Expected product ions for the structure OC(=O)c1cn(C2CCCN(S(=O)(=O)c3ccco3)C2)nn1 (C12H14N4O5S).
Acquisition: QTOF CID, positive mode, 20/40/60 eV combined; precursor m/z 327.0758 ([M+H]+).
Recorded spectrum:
       m/z  Abundance
=====================
   80.0502          6
   83.0134         13
   94.0659          2
  122.0970          9
  130.9801         48
  150.0919          4
  160.0067         18
  214.0541        100
CCS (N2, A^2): 169.9
